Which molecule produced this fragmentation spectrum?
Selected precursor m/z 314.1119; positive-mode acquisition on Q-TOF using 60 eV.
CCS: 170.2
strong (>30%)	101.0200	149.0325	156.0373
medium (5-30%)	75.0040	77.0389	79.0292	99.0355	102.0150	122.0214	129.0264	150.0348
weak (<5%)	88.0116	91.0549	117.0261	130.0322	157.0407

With [M+H]+ as the ion type, we get M = 314.1119 - 1.0073 = 313.1046.
Accurate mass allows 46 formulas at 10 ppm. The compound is C14H14F3N3O2 (+2.6 ppm, 8 rings plus double bonds).
Working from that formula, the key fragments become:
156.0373 C6H4F2N3+, loss of C8H11FO2
149.0325 C5H4F3N2+, loss of C9H11NO2
129.0264 C5H3F2N2+, loss of C9H12FNO2
102.0150 C4H2F2N+, loss of C10H13FN2O2
99.0355 C4H4FN2+, loss of C10H11F2NO2
79.0292 C4H3N2+, loss of C10H12F3NO2
77.0389 C6H5+, loss of C8H10F3N3O2; phenyl
Product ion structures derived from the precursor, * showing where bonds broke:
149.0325 *Cn1ccc(C(F)(F)F)n1
79.0292 *Cn1ccc(*)n1
77.0389 *c1ccccc1
Annotated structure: N-(2-phenoxyethyl)-2-[3-(trifluoromethyl)-1H-pyrazol-1-yl]acetamide (C14H14F3N3O2), O=C(Cn1ccc(C(F)(F)F)n1)NCCOc1ccccc1
